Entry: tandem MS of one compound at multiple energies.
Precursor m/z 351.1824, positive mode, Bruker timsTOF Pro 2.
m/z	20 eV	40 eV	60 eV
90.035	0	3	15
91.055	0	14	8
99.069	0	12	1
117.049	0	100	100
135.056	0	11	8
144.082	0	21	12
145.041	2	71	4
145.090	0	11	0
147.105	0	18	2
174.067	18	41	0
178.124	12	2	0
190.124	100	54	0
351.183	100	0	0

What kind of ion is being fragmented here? [M+H]+. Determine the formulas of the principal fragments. 190.124 C12H16NO+, 178.124 C11H16NO+, 174.067 C9H8N3O+, 147.105 C10H13N+, 145.090 C10H11N+, 145.041 C8H5N2O+, 144.082 C10H10N+, 135.056 C7H7N2O+. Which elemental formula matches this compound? C20H22N4O2. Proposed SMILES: c1(C)nc(C(=O)NCC2OCCN(C)C2c2ccccc2)ccc1C#N.
